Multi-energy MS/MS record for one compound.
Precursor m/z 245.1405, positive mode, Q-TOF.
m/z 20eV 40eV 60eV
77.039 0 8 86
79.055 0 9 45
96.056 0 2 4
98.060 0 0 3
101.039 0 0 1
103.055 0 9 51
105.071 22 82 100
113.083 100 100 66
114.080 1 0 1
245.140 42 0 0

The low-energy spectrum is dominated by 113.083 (C4H9N4+), the high-energy spectrum by 105.071 (C8H9+).
What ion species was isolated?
[M+H]+
Main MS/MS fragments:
113.083 C4H9N4+, 105.071 C8H9+, 103.055 C8H7+, 79.055 C6H7+, 77.039 C6H5+
Identify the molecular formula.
C13H16N4O
Proposed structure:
Cc1nnc(NC(=O)C(C)c2ccccc2)n1C
Name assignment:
N-(4,5-dimethyl-4H-1,2,4-triazol-3-yl)-2-phenylpropanamide
